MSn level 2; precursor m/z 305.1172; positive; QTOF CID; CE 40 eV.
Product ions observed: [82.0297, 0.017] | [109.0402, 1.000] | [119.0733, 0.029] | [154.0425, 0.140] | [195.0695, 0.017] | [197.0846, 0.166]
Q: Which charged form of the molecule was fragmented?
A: [M+H]+
Q: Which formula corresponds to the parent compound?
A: C15H17ClN4O
Q: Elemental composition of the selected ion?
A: C15H18ClN4O+
Q: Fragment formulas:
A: 197.0846 C10H14ClN2+, 154.0425 C8H9ClN+, 109.0402 C5H5N2O+
Q: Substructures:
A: amide; aniline nitrogen; benzene ring; piperazine; pyrazole; aryl chloride
Q: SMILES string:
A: Cc1[nH]ncc1C(=O)N1CCN(c2cccc(Cl)c2)CC1
Q: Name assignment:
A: 1-(3-chlorophenyl)-4-(5-methyl-1H-pyrazole-4-carbonyl)piperazine
